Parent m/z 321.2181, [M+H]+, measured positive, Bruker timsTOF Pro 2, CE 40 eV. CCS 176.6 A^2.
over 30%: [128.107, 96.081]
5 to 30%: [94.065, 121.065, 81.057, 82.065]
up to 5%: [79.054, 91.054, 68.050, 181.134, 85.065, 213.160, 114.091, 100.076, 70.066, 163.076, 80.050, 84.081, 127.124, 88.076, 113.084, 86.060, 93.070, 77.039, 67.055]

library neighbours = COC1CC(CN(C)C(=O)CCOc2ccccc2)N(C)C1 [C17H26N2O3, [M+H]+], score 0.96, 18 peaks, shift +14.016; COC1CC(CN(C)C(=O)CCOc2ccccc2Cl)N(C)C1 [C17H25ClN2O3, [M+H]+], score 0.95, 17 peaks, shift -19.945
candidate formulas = C18H28N2O3 (+2.6 ppm), C16H30F2N2S (+3.3 ppm), C13H29ClN6O (+5.3 ppm), C13H26F2N6O (-8.7 ppm); 15 CHNOPSFCl formulas within 10 ppm
formula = C18H28N2O3
groups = amide; methoxy; tertiary amine; benzene ring; pyrrolidine
smiles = COC1CC(CN(C)C(=O)CCOc2cccc(C)c2)N(C)C1
